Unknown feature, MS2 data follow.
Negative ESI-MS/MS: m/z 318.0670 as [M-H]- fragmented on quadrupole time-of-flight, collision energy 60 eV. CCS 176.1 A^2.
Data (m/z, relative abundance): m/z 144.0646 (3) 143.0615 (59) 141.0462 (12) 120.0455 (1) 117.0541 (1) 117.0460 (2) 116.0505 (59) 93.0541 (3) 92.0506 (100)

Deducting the [M-H]- adduct from the precursor gives 318.0670 + 1.0073 = 319.0743 Da.
There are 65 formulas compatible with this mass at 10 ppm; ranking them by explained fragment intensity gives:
C13H10F5N3O -0.4 ppm, 100%
C13H13N5O3S +1.1 ppm, 100%
C16H9F4N3 +3.2 ppm, 100%
No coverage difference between C13H13N5O3S and C16H9F4N3 was observed; formula = C13H13N5O3S (+1.1 ppm, RDBE 10).
Top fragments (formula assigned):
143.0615 C9H7N2-, loss of C4H5N3O3S
141.0462 C9H5N2-, loss of C4H7N3O3S
Assign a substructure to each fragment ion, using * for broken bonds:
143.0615 *c1cnn(-c2ccccc2)c1
141.0462 *c1cnn(-c2ccccc2)c1
Formula C13H13N5O3S - structure CCc1nc(NS(=O)(=O)c2cnn(-c3ccccc3)c2)no1.
